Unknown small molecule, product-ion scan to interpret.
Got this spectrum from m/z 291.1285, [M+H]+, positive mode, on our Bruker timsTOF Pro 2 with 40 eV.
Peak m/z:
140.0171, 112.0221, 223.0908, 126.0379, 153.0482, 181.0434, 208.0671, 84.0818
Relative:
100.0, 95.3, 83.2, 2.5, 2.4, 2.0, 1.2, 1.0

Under [M+H]+, neutral M equals 291.1285 - 1.0073 = 290.1212 Da.
Taking C14H18N4OS from the 29 candidates at 10 ppm (+3.8 ppm error, RDBE 8).
Candidate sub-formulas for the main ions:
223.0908 C11H15N2OS+, loss of C3H4N2
140.0171 C6H6NOS+, loss of C8H13N3
112.0221 C5H6NS+, loss of C9H13N3O
Rough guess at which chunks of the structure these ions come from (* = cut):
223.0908 *CC1CCCN1C(=O)c1cnc(CC)s1
140.0171 *C(=O)c1cnc(CC)s1
112.0221 *c1cnc(CC)s1
The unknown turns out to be 2-ethyl-5-{2-[(1H-pyrazol-1-yl)methyl]pyrrolidine-1-carbonyl}-1,3-thiazole; its formula is C14H18N4OS and its SMILES is CCc1ncc(C(=O)N2CCCC2Cn2cccn2)s1.
